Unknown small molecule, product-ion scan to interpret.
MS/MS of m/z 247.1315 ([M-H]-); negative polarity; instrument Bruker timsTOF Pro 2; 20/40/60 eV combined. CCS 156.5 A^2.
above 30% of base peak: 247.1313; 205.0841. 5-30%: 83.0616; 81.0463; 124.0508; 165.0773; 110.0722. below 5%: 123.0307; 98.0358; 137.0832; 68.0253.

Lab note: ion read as [M-H]-, so M = 247.1315 + 1.0073 = 248.1388 Da.
Candidate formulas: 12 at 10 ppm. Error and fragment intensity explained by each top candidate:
C11H16N6O +0.9 ppm, 100%
C11H24N2S2 +2.8 ppm, 86%
C9H21N4O2P -5.8 ppm, 93%
C10H20N2O5 +6.3 ppm, 92%
The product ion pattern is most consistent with C11H16N6O (mass error +0.9 ppm, RDBE 7).
Major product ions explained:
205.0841 C8H9N6O-, loss of propene (C3H6)
165.0773 C7H9N4O-, loss of C4H6N2
124.0508 C5H6N3O-, loss of C6H9N3
83.0616 C4H7N2-, loss of C7H8N4O
81.0463 C4H5N2-, loss of C7H10N4O
Annotated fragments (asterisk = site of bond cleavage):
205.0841 *n1ncnc1CNC(=O)c1ccnn1C
165.0773 *C(=O)NCc1ncnn1C(C)C
124.0508 *NC(=O)c1ccnn1C
83.0616 *c1ccnn1C
Candidate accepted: CC(C)n1ncnc1CNC(=O)c1ccnn1C, C11H16N6O.
